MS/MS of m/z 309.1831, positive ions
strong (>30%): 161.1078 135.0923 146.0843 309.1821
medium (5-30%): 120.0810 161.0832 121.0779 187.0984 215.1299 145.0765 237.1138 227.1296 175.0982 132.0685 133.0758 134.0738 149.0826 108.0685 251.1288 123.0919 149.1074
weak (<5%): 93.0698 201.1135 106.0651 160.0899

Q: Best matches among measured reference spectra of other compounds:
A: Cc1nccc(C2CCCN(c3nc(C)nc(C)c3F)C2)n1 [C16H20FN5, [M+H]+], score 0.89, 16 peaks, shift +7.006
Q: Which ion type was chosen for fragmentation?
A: [M+H]+
Q: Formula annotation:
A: C17H20N6
Q: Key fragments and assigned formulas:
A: 215.1299 C12H15N4+, 187.0984 C10H11N4+, 161.1078 C10H13N2+, 161.0832 C8H9N4+, 146.0843 C9H10N2+, 135.0923 C8H11N2+, 121.0779 C7H9N2+, 120.0810 C8H10N+
Q: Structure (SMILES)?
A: CCc1nc(C#N)cc(N2CCCC(c3ccnc(C)n3)C2)n1
Q: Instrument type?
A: Bruker timsTOF Pro 2
Q: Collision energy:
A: 40 eV
Q: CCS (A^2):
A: 173.9
